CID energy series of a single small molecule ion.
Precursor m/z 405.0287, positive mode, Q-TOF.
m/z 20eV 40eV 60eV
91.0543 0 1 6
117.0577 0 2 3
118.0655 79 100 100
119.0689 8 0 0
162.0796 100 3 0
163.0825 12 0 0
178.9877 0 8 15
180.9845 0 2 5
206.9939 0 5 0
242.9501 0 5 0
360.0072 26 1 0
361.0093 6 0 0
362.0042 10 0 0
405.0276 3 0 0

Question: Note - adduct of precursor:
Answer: [M+H]+
Question: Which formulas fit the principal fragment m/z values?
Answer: 360.0072 C15H10ClF3NO2S+, 178.9877 C7H3ClF3+, 118.0655 C8H8N+
Question: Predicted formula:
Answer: C16H12ClF3N2O3S
Question: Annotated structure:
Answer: NC(=O)C1Cc2ccccc2N1S(=O)(=O)c1ccc(Cl)c(C(F)(F)F)c1
